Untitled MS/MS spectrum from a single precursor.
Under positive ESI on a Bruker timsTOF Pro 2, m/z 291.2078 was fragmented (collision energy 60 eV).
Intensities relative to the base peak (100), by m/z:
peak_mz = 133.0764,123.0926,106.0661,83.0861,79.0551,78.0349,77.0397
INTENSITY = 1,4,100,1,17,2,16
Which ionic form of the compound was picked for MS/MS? [M+H]+. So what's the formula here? C17H26N2O2. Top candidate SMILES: CCC(OC1CCCCC1)C(=O)NCc1ncccc1C.
